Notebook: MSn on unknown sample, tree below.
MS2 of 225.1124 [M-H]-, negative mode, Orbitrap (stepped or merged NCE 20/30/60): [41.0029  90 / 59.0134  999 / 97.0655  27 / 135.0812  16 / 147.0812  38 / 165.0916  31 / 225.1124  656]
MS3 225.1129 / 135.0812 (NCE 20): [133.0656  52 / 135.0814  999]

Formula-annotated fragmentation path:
C12H17O4-, minus C3H6O3 gives C9H11O-
Q: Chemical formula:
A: C12H18O4
Q: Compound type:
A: Lipids and lipid-like molecules > Fatty Acyls > Lineolic acids and derivatives
Q: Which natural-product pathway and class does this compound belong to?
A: Fatty acids / Octadecanoids / Jasmonic acids
Q: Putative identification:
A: 12-hydroxyjasmonic acid
Q: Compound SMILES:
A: O=C1CCC(CC(=O)O)C1CC=CCCO
Q: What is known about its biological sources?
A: Solanum tuberosum, Solanum lycopersicum, Origanum vulgare and others
